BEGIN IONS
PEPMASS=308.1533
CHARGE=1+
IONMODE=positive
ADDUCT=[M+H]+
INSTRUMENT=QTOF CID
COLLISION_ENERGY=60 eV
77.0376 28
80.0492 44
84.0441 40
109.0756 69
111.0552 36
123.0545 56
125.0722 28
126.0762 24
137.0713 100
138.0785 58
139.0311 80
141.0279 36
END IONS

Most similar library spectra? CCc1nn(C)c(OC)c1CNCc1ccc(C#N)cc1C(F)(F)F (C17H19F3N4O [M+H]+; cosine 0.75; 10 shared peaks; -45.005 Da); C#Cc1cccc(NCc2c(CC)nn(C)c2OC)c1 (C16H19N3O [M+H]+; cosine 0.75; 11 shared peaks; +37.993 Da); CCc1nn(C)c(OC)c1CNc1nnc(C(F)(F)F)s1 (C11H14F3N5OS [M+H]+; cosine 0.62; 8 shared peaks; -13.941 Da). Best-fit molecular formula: C16H22ClN3O. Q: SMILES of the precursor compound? CCc1nn(C)c(OC)c1CNCc1ccc(C)c(Cl)c1.
